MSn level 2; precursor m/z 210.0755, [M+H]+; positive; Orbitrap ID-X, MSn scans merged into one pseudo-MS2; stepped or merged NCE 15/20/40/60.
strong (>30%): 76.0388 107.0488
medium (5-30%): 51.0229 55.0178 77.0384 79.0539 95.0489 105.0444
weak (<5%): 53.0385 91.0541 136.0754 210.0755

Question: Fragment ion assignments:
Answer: 107.0488 C7H7O+, 95.0489 C6H7O+, 91.0541 C7H7+, 79.0539 C6H7+, 76.0388 C2H6NO2+, 55.0178 C3H3O+
Question: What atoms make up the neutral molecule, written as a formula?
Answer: C10H11NO4
Question: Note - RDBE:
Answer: 6
Question: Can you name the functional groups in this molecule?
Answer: carboxylic acid, amide, phenol, benzene ring
Question: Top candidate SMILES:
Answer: O=C(O)CNC(=O)Cc1ccc(O)cc1
Question: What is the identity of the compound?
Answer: 4-Hydroxyphenylacetylglycine
